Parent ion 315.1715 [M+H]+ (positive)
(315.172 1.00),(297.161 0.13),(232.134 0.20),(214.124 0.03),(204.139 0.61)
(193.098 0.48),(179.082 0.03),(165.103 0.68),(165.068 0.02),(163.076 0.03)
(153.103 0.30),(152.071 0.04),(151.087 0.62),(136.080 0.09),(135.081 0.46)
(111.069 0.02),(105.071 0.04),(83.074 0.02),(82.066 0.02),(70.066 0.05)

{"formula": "C18H22N2O3", "precursor_ion": "C18H23N2O3+", "fragments": "204.139 C13H18NO+; 193.098 C10H13N2O2+; 165.103 C9H13N2O+; 151.087 C8H11N2O+; 135.081 C9H11O+", "rdbe": "9", "smiles": "c1(C2CCCN2C(=O)COc2ccc(C)cc2C)cc(C)on1", "instrument": "Bruker timsTOF Pro 2", "collision_energy": "20 eV", "ccs": "177.2"}
